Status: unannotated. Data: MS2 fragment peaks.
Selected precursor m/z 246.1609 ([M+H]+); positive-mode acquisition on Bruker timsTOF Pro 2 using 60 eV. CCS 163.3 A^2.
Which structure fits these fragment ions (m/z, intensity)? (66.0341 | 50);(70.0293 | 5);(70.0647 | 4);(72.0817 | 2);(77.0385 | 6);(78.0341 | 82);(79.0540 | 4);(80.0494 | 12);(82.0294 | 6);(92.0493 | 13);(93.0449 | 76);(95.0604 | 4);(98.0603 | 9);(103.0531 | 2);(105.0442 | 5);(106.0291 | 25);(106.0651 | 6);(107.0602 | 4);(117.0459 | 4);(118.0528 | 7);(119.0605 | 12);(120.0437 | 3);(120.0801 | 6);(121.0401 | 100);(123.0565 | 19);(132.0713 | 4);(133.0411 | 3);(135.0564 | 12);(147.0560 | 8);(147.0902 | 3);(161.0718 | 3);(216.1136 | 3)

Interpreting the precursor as [M+H]+ gives M = 246.1609 - 1.0073, i.e. 245.1536 Da.
Mass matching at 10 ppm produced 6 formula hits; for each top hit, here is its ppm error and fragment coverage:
C11H20FN3O2 -1.4 ppm, 27%
C14H19N3O +3.3 ppm, 99%
C12H24NO2P -3.4 ppm, 30%
C13H24ClNO -4.2 ppm, 15%
C7H16FN9 +9.6 ppm, 59%
The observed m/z 123.0565 matches C6H7N2O+, which is contained in C14H19N3O and absent from C7H16FN9.
The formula C14H19N3O best accounts for the observed fragments, at +3.3 ppm and RDBE 7.
Candidate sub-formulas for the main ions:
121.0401 C6H5N2O+, loss of C8H15N
106.0291 C6H4NO+, loss of C8H16N2
93.0449 C5H5N2+, loss of C9H15NO
78.0341 C5H4N+, loss of C9H16N2O
66.0341 C4H4N+, loss of C10H16N2O
Portions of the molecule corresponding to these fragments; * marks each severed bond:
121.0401 *Nc1ccc(C(*)=O)cn1
106.0291 *C(=O)c1ccc(*)nc1
93.0449 *Nc1ccc(*)cn1
78.0341 *c1ccc(*)nc1
All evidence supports C14H19N3O with the connectivity O=C(c1ccc(NCC2CC2)nc1)N1CCCC1.
Isomeric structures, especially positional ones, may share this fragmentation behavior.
